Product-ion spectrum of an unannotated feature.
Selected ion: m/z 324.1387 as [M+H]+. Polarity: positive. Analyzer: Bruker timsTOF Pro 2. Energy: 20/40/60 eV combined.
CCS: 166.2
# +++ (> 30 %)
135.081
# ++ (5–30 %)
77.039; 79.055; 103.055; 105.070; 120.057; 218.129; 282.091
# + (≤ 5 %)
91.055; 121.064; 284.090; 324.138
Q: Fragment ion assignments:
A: 282.091 C12H16N3O3S+, 135.081 C9H11O+, 105.070 C8H9+
Q: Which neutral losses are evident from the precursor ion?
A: C3H6 (propene) to 282.091
Q: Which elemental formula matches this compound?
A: C15H21N3O3S
Q: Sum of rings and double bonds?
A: 7
Q: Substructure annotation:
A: methoxy; benzene ring
Q: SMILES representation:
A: O=S(=O)(CCc1ccc(OC)cc1)c1nnc(C)n1C(C)C
